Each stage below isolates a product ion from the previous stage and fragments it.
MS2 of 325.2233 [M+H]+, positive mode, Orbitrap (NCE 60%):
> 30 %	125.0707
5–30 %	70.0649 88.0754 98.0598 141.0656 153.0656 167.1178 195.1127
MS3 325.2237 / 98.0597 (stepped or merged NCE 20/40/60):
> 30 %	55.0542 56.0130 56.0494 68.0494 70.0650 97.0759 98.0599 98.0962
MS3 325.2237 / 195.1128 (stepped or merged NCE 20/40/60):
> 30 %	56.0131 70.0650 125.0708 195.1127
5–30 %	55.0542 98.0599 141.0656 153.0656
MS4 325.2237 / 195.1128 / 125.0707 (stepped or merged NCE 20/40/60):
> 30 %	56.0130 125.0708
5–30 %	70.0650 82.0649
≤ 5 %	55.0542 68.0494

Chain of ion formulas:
C16H29N4O3+, minus C11H21N3O2 gives C5H8NO+
C16H29N4O3+, minus C6H14N2O gives C10H15N2O2+, minus C4H6O gives C6H9N2O+
Formula: C16H28N4O3
Smiles: O=C1C2CCCN2C(=O)N1CCCCN1CCN(CCO)CC1
